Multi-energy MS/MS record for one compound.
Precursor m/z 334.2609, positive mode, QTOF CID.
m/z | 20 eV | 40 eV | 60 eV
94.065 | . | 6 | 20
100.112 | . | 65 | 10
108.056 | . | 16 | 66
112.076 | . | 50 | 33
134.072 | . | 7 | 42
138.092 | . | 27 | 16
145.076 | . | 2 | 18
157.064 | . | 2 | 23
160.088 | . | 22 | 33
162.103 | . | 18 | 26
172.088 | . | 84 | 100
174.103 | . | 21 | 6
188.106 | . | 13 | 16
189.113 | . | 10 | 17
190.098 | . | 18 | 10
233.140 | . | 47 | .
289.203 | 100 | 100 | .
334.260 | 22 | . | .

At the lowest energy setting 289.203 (C16H25N4O+) is the base peak; at the highest, 172.088 (C10H10N3+) is.
{"adduct": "[M+H]+", "fragments": "289.203 C16H25N4O+; 233.140 C12H17N4O+; 190.098 C10H12N3O+; 189.113 C10H13N4+; 174.103 C10H12N3+; 172.088 C10H10N3+; 162.103 C9H12N3+; 160.088 C9H10N3+", "formula": "C18H31N5O", "smiles": "CC(C)CN(CCN(C)C)C(=O)C1CCN(c2ncccn2)CC1", "name": "N-[2-(dimethylamino)ethyl]-N-(2-methylpropyl)-1-(pyrimidin-2-yl)piperidine-4-carboxamide"}
